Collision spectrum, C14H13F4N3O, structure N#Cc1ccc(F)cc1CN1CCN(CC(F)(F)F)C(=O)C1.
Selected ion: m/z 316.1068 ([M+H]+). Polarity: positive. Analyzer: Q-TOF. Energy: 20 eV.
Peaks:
mz: 288.1122,138.0529,316.1073,163.0668,175.0670,177.0830,259.0860,110.0216
Abund: 100.0,67.3,35.8,16.3,14.9,7.8,3.8,2.6
